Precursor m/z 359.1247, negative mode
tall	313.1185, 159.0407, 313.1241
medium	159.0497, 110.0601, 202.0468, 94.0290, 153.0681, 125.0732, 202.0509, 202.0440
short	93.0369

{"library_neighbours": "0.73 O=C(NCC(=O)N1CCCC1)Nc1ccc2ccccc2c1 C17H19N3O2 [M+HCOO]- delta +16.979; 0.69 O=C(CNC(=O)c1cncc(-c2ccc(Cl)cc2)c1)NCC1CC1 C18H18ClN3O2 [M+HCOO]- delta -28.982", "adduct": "[M+HCOO]-", "candidate_formulas": "C11H19N6O3P (+2.8 ppm), C10H23N2O7P (+7.0 ppm), C15H17F3N2O2 (+7.3 ppm), C13H24ClFO5 (-10.0 ppm); 51 CHNOPSFCl formulas within 10 ppm", "formula": "C15H17F3N2O2", "precursor_ion": "C16H18F3N2O4-", "fragments": "313.1185 C15H16F3N2O2-, 110.0601 C6H8NO-, 94.0290 C5H4NO-", "neutral_losses": "CH2O2 (formic acid from the adduct) to 313.1185", "smiles": "Cc1ccc(C(=O)NCC2CCCC(=O)N2)cc1C(F)(F)F", "instrument": "Bruker timsTOF Pro 2", "collision_energy": "40 eV", "ccs": "184.3"}
